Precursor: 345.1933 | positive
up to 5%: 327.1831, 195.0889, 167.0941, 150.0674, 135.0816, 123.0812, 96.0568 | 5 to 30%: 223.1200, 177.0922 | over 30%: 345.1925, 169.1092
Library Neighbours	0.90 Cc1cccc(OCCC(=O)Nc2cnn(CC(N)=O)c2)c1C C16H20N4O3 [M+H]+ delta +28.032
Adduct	[M+H]+
Formula	C18H24N4O3
Smiles	Cc1cc(C)cc(OCCC(=O)Nc2cnn(CC(=O)N(C)C)c2)c1
Name	N-{1-[(dimethylcarbamoyl)methyl]-1H-pyrazol-4-yl}-3-(3,5-dimethylphenoxy)propanamide
Instrument	Bruker timsTOF Pro 2
Collision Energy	20 eV
Ccs	194.3
